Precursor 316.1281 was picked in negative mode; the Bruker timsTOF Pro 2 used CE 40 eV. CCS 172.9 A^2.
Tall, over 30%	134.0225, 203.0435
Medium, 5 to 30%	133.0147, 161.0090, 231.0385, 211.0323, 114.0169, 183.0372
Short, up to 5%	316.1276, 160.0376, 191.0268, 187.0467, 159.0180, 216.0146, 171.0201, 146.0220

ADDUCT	[M-H]-
NEUTRAL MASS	317.1351
FORMULA	C14H18F3N3O2
PRECURSOR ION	C14H17F3N3O2-
SMILES	CC(NC(=O)c1c[nH]c(C(F)(F)F)c1)C(=O)N1CCCCC1
